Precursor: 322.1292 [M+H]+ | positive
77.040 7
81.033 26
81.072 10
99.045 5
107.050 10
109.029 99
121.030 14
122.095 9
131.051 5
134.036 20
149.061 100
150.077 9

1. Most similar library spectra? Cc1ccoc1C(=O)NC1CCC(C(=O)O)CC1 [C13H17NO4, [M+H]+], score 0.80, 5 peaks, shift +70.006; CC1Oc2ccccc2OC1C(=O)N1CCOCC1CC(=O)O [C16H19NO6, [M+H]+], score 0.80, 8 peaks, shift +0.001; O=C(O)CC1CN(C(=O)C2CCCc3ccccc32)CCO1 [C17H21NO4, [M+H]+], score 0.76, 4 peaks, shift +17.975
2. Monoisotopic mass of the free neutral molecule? 321.1212
3. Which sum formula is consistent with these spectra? C16H19NO6
4. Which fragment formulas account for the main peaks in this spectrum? 149.061 C9H9O2+; 134.036 C8H6O2+; 131.051 C9H7O+; 121.030 C7H5O2+; 109.029 C6H5O2+; 107.050 C7H7O+; 81.033 C5H5O+; 77.040 C6H5+
5. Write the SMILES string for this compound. CC1Oc2ccccc2OC1C(=O)NC1(C(=O)O)CCOCC1
6. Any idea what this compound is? 4-(3-methyl-2,3-dihydro-1,4-benzodioxine-2-amido)oxane-4-carboxylic acid
7. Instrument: Bruker timsTOF Pro 2
8. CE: 60 eV
9. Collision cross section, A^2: 165.2
